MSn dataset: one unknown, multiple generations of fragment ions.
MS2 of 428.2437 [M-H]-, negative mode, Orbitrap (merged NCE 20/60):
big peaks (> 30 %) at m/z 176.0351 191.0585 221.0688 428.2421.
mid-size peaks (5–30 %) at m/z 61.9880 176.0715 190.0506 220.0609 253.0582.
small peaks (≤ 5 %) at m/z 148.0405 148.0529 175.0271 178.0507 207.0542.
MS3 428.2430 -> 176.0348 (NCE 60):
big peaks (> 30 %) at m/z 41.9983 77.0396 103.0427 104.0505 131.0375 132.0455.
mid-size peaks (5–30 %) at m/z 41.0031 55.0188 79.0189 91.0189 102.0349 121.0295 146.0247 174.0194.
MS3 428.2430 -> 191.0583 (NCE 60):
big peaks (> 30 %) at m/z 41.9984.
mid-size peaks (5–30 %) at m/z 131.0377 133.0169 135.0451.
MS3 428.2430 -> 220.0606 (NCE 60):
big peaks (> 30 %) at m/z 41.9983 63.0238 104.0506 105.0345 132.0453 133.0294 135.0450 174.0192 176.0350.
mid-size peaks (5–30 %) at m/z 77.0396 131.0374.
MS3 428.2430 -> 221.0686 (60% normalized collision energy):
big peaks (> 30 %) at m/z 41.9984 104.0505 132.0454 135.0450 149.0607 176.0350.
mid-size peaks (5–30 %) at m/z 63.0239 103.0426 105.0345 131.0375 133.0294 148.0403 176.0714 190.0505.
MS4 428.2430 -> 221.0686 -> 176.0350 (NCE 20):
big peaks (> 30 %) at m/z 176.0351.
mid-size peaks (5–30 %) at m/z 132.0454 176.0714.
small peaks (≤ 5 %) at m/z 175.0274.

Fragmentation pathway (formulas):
C25H34NO5- -(C16H28O2)-> C9H6NO3-
C25H34NO5- -(C15H25O2)-> C10H9NO3-
C25H34NO5- -(C14H24O)-> C11H10NO4-
C25H34NO5- -(C14H23O)-> C11H11NO4- -(C2H5O)-> C9H6NO3-
{"formula": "C25H35NO5", "class": "Organoheterocyclic compounds > Isoindoles and derivatives > Isoindolines", "smiles": "CC1CCC2C(C)(C)C(O)CCC2(C)C12Cc1c(O)cc3c(c1O2)CN(CCO)C3=O", "name": "Stachybotramide"}
